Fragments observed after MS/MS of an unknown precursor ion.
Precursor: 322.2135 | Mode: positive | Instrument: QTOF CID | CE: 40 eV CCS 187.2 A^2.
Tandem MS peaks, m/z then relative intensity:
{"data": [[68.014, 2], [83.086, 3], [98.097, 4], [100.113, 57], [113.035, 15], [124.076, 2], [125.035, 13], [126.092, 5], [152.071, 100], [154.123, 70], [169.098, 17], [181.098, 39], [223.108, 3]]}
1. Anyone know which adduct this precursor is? [M+H]+
2. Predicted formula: C17H27N3O3
3. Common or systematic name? N-[3-(azepan-1-yl)-3-oxopropyl]-3-(butan-2-yl)-1,2-oxazole-5-carboxamide
4. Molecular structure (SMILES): CCC(C)c1cc(C(=O)NCCC(=O)N2CCCCCC2)on1
